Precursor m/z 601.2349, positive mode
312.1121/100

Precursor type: [2M+Na]+. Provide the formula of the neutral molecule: C15H16FN3O2. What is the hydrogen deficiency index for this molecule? 9. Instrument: Bruker timsTOF Pro 2. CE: 20/40/60 eV combined. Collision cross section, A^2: 240.6.
